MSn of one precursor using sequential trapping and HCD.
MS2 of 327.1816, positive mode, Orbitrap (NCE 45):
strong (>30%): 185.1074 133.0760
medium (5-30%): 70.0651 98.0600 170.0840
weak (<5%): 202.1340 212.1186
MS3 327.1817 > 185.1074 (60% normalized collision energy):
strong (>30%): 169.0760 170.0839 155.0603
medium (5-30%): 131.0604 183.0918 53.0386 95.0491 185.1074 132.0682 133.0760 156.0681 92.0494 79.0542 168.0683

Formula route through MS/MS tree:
C18H23N4O2+ -(C6H10N2O2)-> C12H13N2+
- Ion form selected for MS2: [M+H]+
- What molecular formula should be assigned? C18H22N4O2
- SMILES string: Cn1c(C2CCCN2C(=O)C2CCCC(=O)N2)nc2ccccc21
- Name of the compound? (6R)-6-[2-(1-methyl-1H-1,3-benzodiazol-2-yl)pyrrolidine-1-carbonyl]piperidin-2-one
